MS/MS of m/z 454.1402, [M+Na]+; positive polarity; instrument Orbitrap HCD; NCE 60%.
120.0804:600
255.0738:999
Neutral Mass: 431.1515
Formula: C21H25N3O5S
Smiles: CC(C(=O)Nc1ccccc1C(=O)N1CCOCC1)N(c1ccccc1)S(C)(=O)=O
